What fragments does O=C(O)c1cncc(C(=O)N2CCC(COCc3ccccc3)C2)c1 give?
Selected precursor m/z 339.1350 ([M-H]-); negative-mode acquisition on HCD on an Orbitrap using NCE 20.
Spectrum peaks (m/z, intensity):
mz = 339.1344,295.1445,189.1026,107.0497,187.0869,211.0870,121.0402,265.1338
I = 100.0,41.2,20.8,20.4,19.0,18.2,6.3,5.8
ann = C19H19N2O4-,C18H19N2O2-,C11H13N2O-,C7H7O-,C11H11N2O-,-,C6H5N2O-,C17H17N2O-
